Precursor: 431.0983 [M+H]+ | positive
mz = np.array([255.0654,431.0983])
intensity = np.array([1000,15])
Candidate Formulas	C11H25ClFN2O10P (-2.1 ppm), C21H18O10 (+2.4 ppm), C17H23ClF3O5P (-3.1 ppm), C11H15F4N8O4P (+4.7 ppm); 152 CHNOPSFCl formulas within 5 ppm
Formula	C21H18O10
Neutral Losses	C6H8O6 (an anhydro-hexuronic acid) to 255.0654
Class	Flavonoid glycosides
Np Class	Shikimates and Phenylpropanoids; Flavonoids
Groups	carboxylic acid; phenol; alcohol; glycoside; benzene ring
Smiles	O=C(O)C1OC(Oc2cc(O)c3c(=O)cc(-c4ccccc4)oc3c2)C(O)C(O)C1O
Name	Chrysin 7-glucuronide
Main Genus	Scutellaria
Instrument	Orbitrap ID-X
Collision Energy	NCE 20
